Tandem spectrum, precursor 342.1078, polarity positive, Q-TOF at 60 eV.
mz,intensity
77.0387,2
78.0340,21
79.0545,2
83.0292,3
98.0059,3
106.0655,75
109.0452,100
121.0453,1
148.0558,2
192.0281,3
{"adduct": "[M+H]+", "fragments": "192.0281 C10H7FNS+, 109.0452 C7H6F+, 106.0655 C7H8N+, 78.0340 C5H4N+", "diagnostic_ions": "109.0452 = fluorobenzyl; 77.0387 = phenyl", "formula": "C18H16FN3OS", "smiles": "O=C(NCCc1ccccn1)c1cnc(Cc2ccc(F)cc2)s1", "name": "2-[(4-fluorophenyl)methyl]-N-[2-(pyridin-2-yl)ethyl]-1,3-thiazole-5-carboxamide"}
